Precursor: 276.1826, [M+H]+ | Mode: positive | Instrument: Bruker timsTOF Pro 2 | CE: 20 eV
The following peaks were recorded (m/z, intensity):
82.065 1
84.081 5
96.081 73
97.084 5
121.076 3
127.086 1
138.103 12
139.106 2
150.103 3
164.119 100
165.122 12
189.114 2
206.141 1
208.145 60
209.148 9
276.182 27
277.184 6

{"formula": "C14H21N5O", "groups": "tertiary amine; pyrrolidine; pyrazole", "smiles": "CC(C)c1nc(CN2CCCC2Cn2cccn2)no1"}
